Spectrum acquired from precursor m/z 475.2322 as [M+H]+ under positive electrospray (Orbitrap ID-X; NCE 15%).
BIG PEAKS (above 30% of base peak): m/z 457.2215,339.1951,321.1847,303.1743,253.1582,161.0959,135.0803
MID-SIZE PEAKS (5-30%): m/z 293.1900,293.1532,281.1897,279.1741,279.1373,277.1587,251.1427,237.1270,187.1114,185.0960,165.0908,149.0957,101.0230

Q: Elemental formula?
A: C26H34O8
Q: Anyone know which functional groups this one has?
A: carboxylic acid, ester, ketone, alcohol, steroid-type tetracycle
Q: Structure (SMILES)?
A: CC1CC2C(C(O)CC3(C)C2CCC3(O)C(=O)COC(=O)CCC(=O)O)C2(C)C=CC(=O)C=C12
Q: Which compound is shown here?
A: Methylprednisolone hemisuccinate
